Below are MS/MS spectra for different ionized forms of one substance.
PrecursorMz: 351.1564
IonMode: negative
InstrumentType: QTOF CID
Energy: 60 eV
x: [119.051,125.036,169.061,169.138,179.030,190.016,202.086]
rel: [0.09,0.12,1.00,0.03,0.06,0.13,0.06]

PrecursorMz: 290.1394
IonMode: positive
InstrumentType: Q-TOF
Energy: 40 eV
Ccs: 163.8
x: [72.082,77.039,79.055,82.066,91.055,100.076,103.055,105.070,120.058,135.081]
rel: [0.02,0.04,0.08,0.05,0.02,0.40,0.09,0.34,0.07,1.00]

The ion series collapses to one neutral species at 306.1582 from 351.1564 as [M+HCOO]-, 306.1587 from 290.1394 as [M+H-NH3]+.
Formula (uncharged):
C16H22N2O4
Main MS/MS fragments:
from the [M+HCOO]- precursor, 202.086 C12H12NO2-; 169.061 C7H9N2O3-; 125.036 C5H5N2O2-; 119.051 C8H7O-
Assigned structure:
COc1cccc(C(C)C(=O)N2CCOC(C)C2C(N)=O)c1
